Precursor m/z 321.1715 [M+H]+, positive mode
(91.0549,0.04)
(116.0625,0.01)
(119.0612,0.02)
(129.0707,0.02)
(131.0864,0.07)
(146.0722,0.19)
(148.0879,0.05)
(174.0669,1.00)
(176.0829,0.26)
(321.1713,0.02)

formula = C19H20N4O
rdbe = 12
groups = amide, benzene ring, pyridine, pyrrolidine, pyrazole
smiles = c12ncc(C(=O)N3CCC(c4ccccc4)C3)cc1c(C)nn2C
instrument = Bruker timsTOF Pro 2
collision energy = 40 eV
ccs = 182.4
